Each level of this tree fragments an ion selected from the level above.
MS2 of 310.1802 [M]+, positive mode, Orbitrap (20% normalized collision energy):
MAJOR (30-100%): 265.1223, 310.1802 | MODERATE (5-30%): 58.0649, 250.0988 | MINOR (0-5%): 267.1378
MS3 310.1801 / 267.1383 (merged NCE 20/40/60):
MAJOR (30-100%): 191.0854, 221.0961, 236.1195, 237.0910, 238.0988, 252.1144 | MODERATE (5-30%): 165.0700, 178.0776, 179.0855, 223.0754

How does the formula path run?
C20H24NO2+, minus C2H5N gives C18H19O2+
Which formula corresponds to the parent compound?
C20H24NO2+
Class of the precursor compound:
Aporphines
Best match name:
N-Methylnuciferine
Give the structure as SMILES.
COc1cc2c3c(c1OC)-c1ccccc1CC3[N+](C)(C)CC2
